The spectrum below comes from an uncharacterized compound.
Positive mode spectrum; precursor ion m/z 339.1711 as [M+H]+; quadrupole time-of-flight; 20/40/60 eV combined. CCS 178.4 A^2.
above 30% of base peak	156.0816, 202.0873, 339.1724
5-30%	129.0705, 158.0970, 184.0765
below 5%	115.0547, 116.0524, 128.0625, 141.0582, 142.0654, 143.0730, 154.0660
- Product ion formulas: 202.0873 C12H12NO2+; 184.0765 C12H10NO+; 158.0970 C11H12N+; 156.0816 C11H10N+; 141.0582 C10H7N+
- Fragment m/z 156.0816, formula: C11H10N+
- Which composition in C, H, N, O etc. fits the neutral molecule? C20H22N2O3
- How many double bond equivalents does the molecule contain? 11
- Library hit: (1-cyclopropyl-5-oxopyrrolidin-3-yl)methyl 2,7-dimethylquinoline-3-carboxylate
- Report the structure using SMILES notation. Cc1ccc2cc(C(=O)OCC3CC(=O)N(C4CC4)C3)c(C)nc2c1
